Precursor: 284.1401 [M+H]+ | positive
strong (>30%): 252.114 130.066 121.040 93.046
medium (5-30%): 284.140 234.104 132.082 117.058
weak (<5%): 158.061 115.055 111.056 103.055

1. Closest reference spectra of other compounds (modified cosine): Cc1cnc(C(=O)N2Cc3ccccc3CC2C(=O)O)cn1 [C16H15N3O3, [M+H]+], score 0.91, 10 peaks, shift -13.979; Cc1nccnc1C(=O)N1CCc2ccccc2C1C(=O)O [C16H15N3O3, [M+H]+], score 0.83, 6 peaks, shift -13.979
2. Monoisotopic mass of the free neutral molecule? 283.1321
3. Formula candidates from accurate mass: C13H18FN3O3 (-1.4 ppm), C16H17N3O2 (+2.6 ppm), C11H17F4N3O (+7.2 ppm), C12H23ClFNO3 (-7.9 ppm), C9H22FN5S2 (+9.7 ppm); 20 CHNOPSFCl formulas within 10 ppm
4. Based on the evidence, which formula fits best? C16H17N3O2
5. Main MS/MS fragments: 252.114 C15H14N3O+; 130.066 C9H8N+; 93.046 C5H5N2+
6. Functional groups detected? amide, methoxy, benzene ring
7. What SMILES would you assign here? COC1Cc2ccccc2N(C(=O)c2cnc(C)cn2)C1
8. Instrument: Bruker timsTOF Pro 2
9. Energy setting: 20/40/60 eV combined
10. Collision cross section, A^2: 160.8
